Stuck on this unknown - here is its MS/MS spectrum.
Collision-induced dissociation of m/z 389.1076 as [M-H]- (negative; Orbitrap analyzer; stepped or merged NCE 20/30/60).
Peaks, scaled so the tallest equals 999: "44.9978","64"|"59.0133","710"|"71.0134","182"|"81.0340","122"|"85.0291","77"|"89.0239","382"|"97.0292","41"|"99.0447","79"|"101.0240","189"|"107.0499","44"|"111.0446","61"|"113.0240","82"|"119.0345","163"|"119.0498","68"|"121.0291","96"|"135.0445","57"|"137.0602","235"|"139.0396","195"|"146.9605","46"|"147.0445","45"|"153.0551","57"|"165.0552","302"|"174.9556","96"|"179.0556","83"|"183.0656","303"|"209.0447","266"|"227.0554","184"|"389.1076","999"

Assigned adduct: [M-H]-. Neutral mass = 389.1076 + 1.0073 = 390.1149 Da.
There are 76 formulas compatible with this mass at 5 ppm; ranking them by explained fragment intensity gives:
C13H14N10O5 0.0 ppm, 97%
C17H23FO7S +0.1 ppm, 97%
C16H22O11 -3.4 ppm, 97%
Result: C16H22O11 (-3.4 ppm, RDBE 6). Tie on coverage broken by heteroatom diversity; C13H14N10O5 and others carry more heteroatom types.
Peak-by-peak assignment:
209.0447 C10H9O5-, loss of a hexose (C6H12O6)
183.0656 C9H11O4-, loss of C7H10O7
165.0552 C9H9O3-, loss of C7H12O8
139.0396 C7H7O3-, loss of C9H14O8
137.0602 C8H9O2-, loss of C8H12O9
89.0239 C3H5O3-, loss of C13H16O8
59.0133 C2H3O2-, loss of C14H18O9; acetate or sugar cross-ring ion
Which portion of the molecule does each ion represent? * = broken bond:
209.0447 *C1OC=C(C(=O)O)C2C(O)C=C(CO)C12
165.0552 *C1=COC(*)C2C(CO)=CC(O)C12
On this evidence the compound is Deacetylasperulosidic acid (C16H22O11), SMILES O=C(O)C1=COC(OC2OC(CO)C(O)C(O)C2O)C2C(CO)=CC(O)C12.
Biosynthetic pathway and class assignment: Terpenoids; Monoterpenoids
Reported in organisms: Paederia scandens, Paederia foetida, Morinda citrifolia, Galium mollugo and 20 more
